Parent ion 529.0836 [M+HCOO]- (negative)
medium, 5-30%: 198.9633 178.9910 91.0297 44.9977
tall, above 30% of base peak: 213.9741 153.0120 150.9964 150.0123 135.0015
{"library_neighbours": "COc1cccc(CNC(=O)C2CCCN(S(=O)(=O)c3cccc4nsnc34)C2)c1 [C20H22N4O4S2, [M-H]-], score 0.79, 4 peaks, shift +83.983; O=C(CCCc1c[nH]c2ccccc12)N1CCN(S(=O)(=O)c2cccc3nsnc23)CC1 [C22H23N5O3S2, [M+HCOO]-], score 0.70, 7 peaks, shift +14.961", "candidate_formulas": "C20H19F3N4O3S2 (+0.7 ppm), C16H24F4O8S2 (+1.1 ppm), C10H23ClF5N6O4PS (+1.3 ppm), C14H22ClN6O9P (-4.2 ppm); 250 CHNOPSFCl formulas within 5 ppm", "formula": "C20H19F3N4O3S2", "smiles": "O=C(NCc1cccc(C(F)(F)F)c1)C1CCN(S(=O)(=O)c2cccc3nsnc23)CC1", "instrument": "Orbitrap ID-X", "collision_energy": "NCE 60%"}
